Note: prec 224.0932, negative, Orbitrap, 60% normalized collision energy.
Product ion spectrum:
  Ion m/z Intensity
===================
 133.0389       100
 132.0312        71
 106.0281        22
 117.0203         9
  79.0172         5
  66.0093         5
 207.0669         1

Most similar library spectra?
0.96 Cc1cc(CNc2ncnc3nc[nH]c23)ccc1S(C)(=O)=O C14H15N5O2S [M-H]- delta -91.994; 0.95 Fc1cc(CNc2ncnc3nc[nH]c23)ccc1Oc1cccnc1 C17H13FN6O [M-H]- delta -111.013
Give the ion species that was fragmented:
[M-H]-
Monoisotopic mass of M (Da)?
225.1014
From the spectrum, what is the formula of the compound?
C12H11N5
How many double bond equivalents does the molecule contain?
10
Chemical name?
6-Benzylaminopurine
Proposed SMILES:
c12[nH]cnc1ncnc2NCc1ccccc1
